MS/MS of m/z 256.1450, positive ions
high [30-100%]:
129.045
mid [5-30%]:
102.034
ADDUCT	[M+H]+
FORMULA	C15H17N3O
SMILES	CC1CCN(C(=O)c2cnc3ccccc3n2)CC1
INSTRUMENT	Bruker timsTOF Pro 2
COLLISION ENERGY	40 eV
CCS	156.8
